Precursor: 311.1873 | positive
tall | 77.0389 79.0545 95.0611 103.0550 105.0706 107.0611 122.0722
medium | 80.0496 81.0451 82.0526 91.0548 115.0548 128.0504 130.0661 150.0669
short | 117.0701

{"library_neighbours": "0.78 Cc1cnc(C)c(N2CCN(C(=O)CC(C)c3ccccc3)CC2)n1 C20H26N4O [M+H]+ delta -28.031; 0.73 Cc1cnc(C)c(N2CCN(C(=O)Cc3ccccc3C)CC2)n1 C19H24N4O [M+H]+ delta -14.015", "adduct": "[M+H]+", "formula": "C18H22N4O", "fragments": "122.0722 C6H8N3+; 105.0706 C8H9+; 103.0550 C8H7+; 95.0611 C5H7N2+; 77.0389 C6H5+", "diagnostic_ions": "91.0548 = benzyl/tropylium; 77.0389 = phenyl", "rdbe": "10", "smiles": "C(NC(=O)N(CC=C)CCc1ccccc1)c1ccnc(C)n1", "instrument": "Bruker timsTOF Pro 2", "collision_energy": "60 eV", "ccs": "175.8"}
